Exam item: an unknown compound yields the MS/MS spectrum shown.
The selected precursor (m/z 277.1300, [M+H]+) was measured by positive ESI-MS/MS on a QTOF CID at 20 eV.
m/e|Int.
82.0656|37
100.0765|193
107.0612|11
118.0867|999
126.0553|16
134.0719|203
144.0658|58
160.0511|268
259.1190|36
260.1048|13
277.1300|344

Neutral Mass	276.1222
Precursor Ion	C13H17N4O3+
Fragments	160.0511 C8H6N3O+, 134.0719 C7H8N3+, 118.0867 C5H12NO2+
Formula	C13H16N4O3
Rdbe	8
Groups	alcohol; urea; pyridine; pyrrolidine; pyrazole
Smiles	O=C(Nc1cnn2ccccc12)N1CC(O)CC1CO
